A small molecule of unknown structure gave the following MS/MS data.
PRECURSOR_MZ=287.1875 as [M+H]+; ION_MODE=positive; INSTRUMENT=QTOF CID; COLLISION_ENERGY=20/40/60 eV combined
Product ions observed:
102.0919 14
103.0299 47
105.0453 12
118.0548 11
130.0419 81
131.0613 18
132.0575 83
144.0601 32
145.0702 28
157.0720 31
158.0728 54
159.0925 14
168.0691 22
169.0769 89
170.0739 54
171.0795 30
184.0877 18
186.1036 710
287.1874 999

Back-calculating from [M+H]+, 287.1875 - 1.0073 yields a neutral mass of 286.1802 Da.
Against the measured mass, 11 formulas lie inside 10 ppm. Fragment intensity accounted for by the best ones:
C14H27N2O2P -2.8 ppm, 76%
C16H22N4O +3.0 ppm, 92%
C9H19FN10 +8.4 ppm, 76%
Preferred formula C16H22N4O -- +3.0 ppm, RDBE 8, strongest fragment support.
The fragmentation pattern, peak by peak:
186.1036 C11H12N3+, loss of C5H11NO
170.0739 C10H8N3+, loss of C6H15NO
169.0769 C11H9N2+, loss of C5H14N2O
158.0728 C9H8N3+, loss of C7H15NO
132.0575 C7H6N3+, loss of C9H17NO
130.0419 C7H4N3+, loss of C9H19NO
103.0299 C6H3N2+, loss of C10H20N2O
Assign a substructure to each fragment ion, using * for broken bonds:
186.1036 *C1CCN(c2cnccc2C#N)CC1
170.0739 *CCN(CC*)c1cnccc1C#N
103.0299 *c1cnccc1C#N
The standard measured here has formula C16H22N4O and structure CC1CN(C2CCN(c3cnccc3C#N)CC2)CCO1.
